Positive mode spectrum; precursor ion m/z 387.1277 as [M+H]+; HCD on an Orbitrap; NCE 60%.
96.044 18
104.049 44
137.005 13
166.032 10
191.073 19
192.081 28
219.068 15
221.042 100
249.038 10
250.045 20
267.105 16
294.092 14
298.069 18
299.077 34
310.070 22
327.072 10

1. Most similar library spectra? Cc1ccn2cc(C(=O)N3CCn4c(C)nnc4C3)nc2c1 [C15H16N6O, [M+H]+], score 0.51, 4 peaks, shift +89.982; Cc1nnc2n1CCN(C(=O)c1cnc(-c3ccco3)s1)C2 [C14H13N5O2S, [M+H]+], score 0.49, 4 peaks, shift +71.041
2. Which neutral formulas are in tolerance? C22H18N4OS (+0.8 ppm), C14H19F5N4OS (+1.2 ppm), C20H20FN2O3P (+2.2 ppm), C13H24ClF5N2OS (-3.6 ppm); 73 CHNOPSFCl formulas within 5 ppm
3. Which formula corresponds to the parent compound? C22H18N4OS
4. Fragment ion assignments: 166.032 C8H8NOS+; 137.005 C7H5OS+; 104.049 C7H6N+
5. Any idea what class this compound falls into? Organosulfur compounds > Thioethers > Aryl thioethers
6. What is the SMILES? CNC(=O)c1ccccc1Sc1ccc2c(C=Cc3ccccn3)n[nH]c2c1
7. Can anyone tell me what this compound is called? Axitinib
